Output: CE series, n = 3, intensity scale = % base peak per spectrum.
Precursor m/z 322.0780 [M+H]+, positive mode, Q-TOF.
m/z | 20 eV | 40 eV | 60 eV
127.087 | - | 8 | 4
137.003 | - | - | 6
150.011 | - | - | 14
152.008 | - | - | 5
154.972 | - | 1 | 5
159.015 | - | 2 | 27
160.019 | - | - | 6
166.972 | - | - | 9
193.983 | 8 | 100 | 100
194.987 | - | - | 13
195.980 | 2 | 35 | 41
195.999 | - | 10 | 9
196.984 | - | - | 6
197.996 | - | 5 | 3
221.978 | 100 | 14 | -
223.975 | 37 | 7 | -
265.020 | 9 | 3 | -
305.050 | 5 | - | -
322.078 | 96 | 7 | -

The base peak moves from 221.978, C10H5ClNOS+, at the lowest energy to 193.983, C9H5ClNS+, at the highest.
Question: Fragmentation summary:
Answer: 221.978 C10H5ClNOS+, 193.983 C9H5ClNS+, 159.015 C9H5NS+
Question: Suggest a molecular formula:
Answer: C15H16ClN3OS
Question: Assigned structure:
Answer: CC1CNCCN1C(=O)c1cnc(-c2ccccc2Cl)s1
Question: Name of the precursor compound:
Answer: 1-[2-(2-chlorophenyl)-1,3-thiazole-5-carbonyl]-2-methylpiperazine
